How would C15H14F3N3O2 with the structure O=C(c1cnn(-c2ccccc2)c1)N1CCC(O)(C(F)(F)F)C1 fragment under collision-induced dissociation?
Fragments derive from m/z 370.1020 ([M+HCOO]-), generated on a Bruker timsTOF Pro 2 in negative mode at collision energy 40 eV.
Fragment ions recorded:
68.996; 7% / 110.026; 6% / 143.061; 100% / 171.057; 12% / 185.071; 10% /
187.084; 8% / 187.096; 5% / 213.068; 5% / 213.080; 9% / 227.084; 22% /
254.094; 50%
CCS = 177.3
